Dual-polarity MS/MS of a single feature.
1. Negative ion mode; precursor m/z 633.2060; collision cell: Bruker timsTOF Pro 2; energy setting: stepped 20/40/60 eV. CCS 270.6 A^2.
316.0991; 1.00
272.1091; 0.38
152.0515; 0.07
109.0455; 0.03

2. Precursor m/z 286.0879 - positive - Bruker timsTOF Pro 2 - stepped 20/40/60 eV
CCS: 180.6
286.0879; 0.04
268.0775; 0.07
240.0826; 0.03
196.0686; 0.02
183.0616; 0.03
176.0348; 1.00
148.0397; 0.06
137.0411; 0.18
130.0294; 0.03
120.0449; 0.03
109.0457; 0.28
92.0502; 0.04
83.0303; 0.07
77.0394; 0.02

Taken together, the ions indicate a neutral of 317.1066 from 633.2060 as [2M-H]-; 317.1068 from 286.0879 as [M+H-CH3OH]+.
{"formula": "C17H16FNO4", "fragments": "from the [M+H-CH3OH]+ precursor, 268.0775 C16H11FNO2+; 176.0348 C9H6NO3+; 148.0397 C8H6NO2+; 137.0411 C8H6FO+; 109.0457 C7H6F+", "smiles": "COCc1cc(NC(=O)c2cc(F)ccc2C)cc(C(=O)O)c1"}
